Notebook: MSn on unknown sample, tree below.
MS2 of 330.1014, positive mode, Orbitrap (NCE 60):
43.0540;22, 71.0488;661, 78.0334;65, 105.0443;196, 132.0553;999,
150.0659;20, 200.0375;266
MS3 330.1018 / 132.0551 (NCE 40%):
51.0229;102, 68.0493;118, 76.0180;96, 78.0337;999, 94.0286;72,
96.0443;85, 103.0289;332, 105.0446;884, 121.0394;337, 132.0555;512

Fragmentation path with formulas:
C15H16N5O2S+, minus C8H10N2O2S gives C7H6N3+
1. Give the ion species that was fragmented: [M+H]+
2. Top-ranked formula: C15H15N5O2S
3. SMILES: O=C(NCc1nc2ncccc2[nH]1)c1csc(C2CCCO2)n1
4. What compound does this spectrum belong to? N-({3H-imidazo[4,5-b]pyridin-2-yl}methyl)-2-(oxolan-2-yl)-1,3-thiazole-4-carboxamide
